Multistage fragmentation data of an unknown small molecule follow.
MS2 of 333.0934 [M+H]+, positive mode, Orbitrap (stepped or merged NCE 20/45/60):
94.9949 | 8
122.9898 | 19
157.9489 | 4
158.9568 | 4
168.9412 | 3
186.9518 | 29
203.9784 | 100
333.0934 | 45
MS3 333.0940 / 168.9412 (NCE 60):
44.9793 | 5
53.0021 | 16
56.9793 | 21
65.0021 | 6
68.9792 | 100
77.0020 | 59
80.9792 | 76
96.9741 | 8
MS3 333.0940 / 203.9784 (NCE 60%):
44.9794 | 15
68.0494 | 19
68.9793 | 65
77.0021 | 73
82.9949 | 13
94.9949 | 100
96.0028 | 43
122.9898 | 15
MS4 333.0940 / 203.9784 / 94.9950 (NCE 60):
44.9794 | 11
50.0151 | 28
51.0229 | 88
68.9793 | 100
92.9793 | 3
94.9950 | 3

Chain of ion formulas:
C13H21N2O4S2+, minus C7H20N2O2 gives C6HO2S2+
C13H21N2O4S2+, minus C7H15NO gives C6H6NO3S2+, minus CH3NO3S gives C5H3S+
1. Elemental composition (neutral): C13H20N2O4S2
2. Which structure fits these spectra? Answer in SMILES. Cc1cc(S(N)(=O)=O)sc1C(=O)N(C)CC1CCCOC1
